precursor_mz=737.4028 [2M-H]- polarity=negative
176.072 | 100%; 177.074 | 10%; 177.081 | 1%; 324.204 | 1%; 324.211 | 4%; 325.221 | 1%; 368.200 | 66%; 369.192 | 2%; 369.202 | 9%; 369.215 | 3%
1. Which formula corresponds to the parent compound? C21H27N3O3
2. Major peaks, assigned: 324.211 C20H26N3O-, 176.072 C10H10NO2-
3. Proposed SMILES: Cc1nn(CC(C)C)c(C)c1CC(=O)N1Cc2ccccc2CC1C(=O)O
4. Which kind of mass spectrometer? Bruker timsTOF Pro 2
5. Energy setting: 40 eV
6. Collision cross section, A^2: 268.5
